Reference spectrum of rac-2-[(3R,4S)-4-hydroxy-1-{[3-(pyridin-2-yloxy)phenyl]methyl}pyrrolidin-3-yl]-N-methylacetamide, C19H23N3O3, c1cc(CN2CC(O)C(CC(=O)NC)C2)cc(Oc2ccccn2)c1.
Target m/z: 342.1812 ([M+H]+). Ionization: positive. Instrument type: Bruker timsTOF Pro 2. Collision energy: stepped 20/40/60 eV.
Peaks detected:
Tall (30-100%): 183.0685 / 184.0764 / 342.1823
Medium (5-30%): 154.0656 / 156.0811
Short (0-5%): 78.0348 / 89.0393 / 128.0611 / 129.0701 / 251.1191 / 311.1396 / 324.1709
CCS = 183.1
